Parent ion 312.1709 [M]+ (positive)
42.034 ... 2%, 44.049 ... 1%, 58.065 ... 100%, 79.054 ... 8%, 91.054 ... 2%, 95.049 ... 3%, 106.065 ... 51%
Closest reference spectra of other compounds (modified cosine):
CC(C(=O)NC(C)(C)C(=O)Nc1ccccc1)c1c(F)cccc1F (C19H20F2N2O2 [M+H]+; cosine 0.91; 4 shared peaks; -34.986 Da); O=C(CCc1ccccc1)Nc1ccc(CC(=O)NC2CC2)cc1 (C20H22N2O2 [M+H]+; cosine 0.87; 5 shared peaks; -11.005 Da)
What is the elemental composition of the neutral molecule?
C18H22N3O2+
Fragment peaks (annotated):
106.065 C7H8N+; 79.054 C6H7+; 58.065 C3H8N+
Predicted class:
Organic acids and derivatives > Carboxylic acids and derivatives > Amino acids, peptides, and analogues
Which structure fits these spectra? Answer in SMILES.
C[N+](C)(CC(=O)Nc1ccccc1)CC(=O)Nc1ccccc1
Title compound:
Carcainium
Which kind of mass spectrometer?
Orbitrap ID-X
Energy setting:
NCE 60%
